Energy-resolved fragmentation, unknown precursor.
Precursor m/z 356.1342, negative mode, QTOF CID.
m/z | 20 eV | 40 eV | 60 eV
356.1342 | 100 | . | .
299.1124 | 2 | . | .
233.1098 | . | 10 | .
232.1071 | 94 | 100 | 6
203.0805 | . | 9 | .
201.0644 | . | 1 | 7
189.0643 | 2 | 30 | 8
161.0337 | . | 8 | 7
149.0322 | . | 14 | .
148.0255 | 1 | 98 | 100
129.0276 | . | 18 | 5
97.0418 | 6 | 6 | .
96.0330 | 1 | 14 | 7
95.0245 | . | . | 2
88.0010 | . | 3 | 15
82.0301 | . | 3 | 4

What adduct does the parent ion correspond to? [M-H]-. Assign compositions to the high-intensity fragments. 232.1071 C10H13F3N3-; 189.0643 C8H8F3N2-. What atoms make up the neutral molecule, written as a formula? C15H18F3N5O2. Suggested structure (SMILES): Cc1conc1NC(=O)N(C)CC1CCc2nc(C(F)(F)F)cn2C1.
